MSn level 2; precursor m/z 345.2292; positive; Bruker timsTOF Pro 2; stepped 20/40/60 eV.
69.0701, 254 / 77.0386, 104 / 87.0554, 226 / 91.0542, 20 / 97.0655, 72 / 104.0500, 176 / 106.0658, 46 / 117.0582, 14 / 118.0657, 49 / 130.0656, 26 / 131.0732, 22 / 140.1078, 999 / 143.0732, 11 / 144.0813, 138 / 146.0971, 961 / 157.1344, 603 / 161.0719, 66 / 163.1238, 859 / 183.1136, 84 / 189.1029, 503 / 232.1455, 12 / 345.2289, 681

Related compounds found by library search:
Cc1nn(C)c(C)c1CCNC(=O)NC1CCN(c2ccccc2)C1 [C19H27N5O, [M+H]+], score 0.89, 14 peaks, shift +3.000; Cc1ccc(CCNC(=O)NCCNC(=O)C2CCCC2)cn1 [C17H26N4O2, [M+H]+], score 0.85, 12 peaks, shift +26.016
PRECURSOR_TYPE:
[M+H]+
Computed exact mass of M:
344.2212
Assigned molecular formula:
C19H28N4O2
Assign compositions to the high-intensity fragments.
163.1238 C10H15N2+, 146.0971 C10H12N+, 140.1078 C8H14NO+
What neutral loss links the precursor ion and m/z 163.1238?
C9H14N2O2
Which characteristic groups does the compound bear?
amide, aniline nitrogen, urea, benzene ring, pyrrolidine
Can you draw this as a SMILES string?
O=C(NCCNC(=O)C1CCCC1)NC1CCN(c2ccccc2)C1
